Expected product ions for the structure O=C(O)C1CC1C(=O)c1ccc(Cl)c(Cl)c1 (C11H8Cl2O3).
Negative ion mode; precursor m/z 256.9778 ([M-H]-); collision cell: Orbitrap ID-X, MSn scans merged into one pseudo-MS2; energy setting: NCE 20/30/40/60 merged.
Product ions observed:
| m/z | rel. int. |
|---|---|
| 67.019 | 173 |
| 113.040 | 53 |
| 141.035 | 194 |
| 144.962 | 42 |
| 177.011 | 328 |
| 194.977 | 23 |
| 197.964 | 545 |
| 210.972 | 27 |
| 212.988 | 999 |
| 256.977 | 587 |
